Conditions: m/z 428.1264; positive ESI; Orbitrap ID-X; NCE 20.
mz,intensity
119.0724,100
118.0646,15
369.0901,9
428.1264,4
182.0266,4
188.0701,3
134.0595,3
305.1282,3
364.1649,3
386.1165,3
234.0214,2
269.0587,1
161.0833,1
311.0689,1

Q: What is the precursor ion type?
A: [M+H]+
Q: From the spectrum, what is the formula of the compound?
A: C21H21N3O5S
Q: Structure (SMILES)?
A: COc1ccc(-c2c(C)noc2NC(C)=O)cc1S(=O)(=O)N1CCc2ccccc21
Q: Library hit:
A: N-{4-[3-(2,3-DIHYDRO-1H-INDOLE-1-SULFONYL)-4-METHOXYPHENYL]-3-METHYL-1,2-OXAZOL-5-YL}ACETAMIDE
